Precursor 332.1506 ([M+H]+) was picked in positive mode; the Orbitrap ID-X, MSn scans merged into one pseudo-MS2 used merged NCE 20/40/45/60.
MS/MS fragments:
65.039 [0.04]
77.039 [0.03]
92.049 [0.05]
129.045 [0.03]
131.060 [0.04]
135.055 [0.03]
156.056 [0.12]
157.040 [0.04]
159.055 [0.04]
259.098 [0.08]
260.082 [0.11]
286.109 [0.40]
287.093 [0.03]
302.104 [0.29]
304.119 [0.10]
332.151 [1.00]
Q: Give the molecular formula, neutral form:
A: C19H17N5O
Q: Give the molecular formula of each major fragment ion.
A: 304.119 C17H14N5O+; 302.104 C17H12N5O+; 286.109 C17H12N5+; 92.049 C6H6N+; 65.039 C5H5+
Q: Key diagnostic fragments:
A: 77.039 = phenyl
Q: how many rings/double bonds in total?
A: 14
Q: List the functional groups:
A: aniline nitrogen, benzene ring, pyrazole, pyrimidine
Q: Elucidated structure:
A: CCOc1ccccc1Nc1ncnc2c1cnn2-c1ccccc1
